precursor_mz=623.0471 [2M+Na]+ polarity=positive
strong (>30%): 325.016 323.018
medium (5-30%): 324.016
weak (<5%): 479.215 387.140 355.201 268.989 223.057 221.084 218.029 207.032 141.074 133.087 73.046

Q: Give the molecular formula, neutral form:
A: C13H8ClF3N2O
Q: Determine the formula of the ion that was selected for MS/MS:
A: C26H16Cl2F6N4NaO2+
Q: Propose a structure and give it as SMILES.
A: O=C(NCc1ncccc1F)c1ccc(F)c(Cl)c1F
Q: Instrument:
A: Bruker timsTOF Pro 2
Q: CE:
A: 20/40/60 eV combined
Q: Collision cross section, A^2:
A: 234.3
